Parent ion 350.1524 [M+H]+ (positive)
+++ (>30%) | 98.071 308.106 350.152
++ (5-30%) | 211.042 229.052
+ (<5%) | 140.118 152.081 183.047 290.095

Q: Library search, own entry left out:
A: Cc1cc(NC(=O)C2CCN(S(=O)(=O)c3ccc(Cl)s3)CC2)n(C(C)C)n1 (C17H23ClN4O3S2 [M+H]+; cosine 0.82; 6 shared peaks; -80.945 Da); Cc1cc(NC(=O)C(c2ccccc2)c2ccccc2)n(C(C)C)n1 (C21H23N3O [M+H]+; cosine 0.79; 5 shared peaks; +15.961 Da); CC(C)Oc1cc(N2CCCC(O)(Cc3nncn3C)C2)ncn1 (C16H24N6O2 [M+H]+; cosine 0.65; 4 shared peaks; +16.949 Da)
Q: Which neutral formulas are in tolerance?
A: C11H26Cl2FN5O2 (+1.0 ppm), C17H26ClF2NS (+2.5 ppm), C17H23N3O3S (-2.5 ppm), C9H25ClFN7O2S (-3.4 ppm); 32 CHNOPSFCl formulas within 5 ppm
Q: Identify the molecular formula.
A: C17H23N3O3S
Q: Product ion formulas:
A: 308.106 C14H18N3O3S+; 211.042 C10H11O3S+; 98.071 C4H8N3+
Q: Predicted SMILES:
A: Cc1cc(NC(=O)CCCS(=O)(=O)c2ccccc2)n(C(C)C)n1
Q: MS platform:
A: Orbitrap ID-X
Q: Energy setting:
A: NCE 20
